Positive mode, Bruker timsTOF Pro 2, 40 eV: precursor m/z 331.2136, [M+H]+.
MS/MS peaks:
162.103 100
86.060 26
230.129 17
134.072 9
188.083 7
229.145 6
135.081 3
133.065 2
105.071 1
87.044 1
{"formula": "C18H26N4O2", "rdbe": "8", "smiles": "CCn1c(NC(=O)CCCNC(=O)C(C)(C)C)nc2ccccc21"}
